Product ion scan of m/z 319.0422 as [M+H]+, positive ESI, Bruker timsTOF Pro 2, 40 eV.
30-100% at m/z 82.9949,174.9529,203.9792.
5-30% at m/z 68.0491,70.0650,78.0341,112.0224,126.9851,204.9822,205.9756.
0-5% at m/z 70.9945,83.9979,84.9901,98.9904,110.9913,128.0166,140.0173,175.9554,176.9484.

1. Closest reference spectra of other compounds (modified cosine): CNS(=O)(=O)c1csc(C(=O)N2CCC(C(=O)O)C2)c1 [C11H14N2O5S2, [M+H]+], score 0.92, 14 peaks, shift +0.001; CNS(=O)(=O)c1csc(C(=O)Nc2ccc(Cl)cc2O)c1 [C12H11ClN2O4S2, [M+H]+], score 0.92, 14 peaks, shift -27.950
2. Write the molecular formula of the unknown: C11H14N2O5S2
3. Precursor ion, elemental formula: C11H15N2O5S2+
4. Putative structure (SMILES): O=C(O)C1CCCN1C(=O)c1cc(S(=O)(=O)NC)cs1
